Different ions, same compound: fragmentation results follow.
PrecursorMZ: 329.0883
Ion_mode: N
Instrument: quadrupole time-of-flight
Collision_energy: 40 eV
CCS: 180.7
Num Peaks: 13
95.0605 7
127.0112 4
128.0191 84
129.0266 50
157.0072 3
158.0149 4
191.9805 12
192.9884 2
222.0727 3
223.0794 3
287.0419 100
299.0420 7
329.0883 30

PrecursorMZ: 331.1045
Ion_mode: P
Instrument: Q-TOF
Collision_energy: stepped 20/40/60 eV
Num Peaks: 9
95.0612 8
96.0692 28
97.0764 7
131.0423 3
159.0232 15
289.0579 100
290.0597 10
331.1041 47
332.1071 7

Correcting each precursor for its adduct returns 330.0956 from 329.0883 as [M-H]-; 330.0972 from 331.1045 as [M+H]+.
{"formula": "C13H16F2N4O2S", "fragments": "from the [M-H]- precursor, 299.0420 C11H9F2N4O2S-; 287.0419 C10H9F2N4O2S-; 191.9805 C5H2F2N2O2S-; 129.0266 C5H3F2N2-; 95.0605 C5H7N2-", "smiles": "Cc1nn(C(C)C)c(C)c1S(=O)(=O)Nc1cc(F)nc(F)c1"}
